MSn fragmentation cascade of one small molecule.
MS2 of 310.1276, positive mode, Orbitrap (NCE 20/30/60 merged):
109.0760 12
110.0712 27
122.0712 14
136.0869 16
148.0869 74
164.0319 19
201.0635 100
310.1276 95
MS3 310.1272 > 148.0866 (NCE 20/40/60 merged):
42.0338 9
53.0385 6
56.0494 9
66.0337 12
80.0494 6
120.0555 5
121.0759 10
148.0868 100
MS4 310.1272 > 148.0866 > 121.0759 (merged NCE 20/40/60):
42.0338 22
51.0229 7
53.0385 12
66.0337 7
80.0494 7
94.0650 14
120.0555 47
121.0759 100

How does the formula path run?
C14H15F3N5+ -(C6H5F3N2)-> C8H10N3+ -(CHN)-> C7H9N2+
Adduct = [M+H]+
Formula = C14H14F3N5
Smiles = Cc1cc(NC2CN(c3cc(C(F)(F)F)ccn3)C2)ncn1
